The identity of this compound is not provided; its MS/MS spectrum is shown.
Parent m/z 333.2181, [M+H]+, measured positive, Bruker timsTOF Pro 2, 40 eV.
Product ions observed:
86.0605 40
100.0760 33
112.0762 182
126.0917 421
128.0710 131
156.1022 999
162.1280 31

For [M+H]+ the neutral molecule weighs 333.2181 - 1.0073 = 332.2108.
Note: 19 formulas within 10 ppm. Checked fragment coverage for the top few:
C19H28N2O3 +2.5 ppm, 100%
C13H29N6O2P +5.6 ppm, 100%
C12H25FN8O2 +7.1 ppm, 100%
Parsimony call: C19H28N2O3 (+2.5 ppm, RDBE 7) beats C13H29N6O2P, which covers the fragments equally but needs more heteroatom kinds.
Given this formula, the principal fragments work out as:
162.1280 C11H16N+, loss of C8H13NO3
156.1022 C8H14NO2+, loss of C11H15NO
128.0710 C6H10NO2+, loss of C13H19NO
126.0917 C7H12NO+, loss of C12H17NO2
112.0762 C6H10NO+, loss of C13H19NO2
100.0760 C5H10NO+, loss of C14H19NO2; methylene-morpholinium
86.0605 C4H8NO+, loss of C15H21NO2
Bond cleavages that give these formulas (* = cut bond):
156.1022 *CN1CCOC2COCCC21
All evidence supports C19H28N2O3 with the connectivity Cc1cccc(C(C)C)c1NC(=O)CN1CCOC2COCCC21.
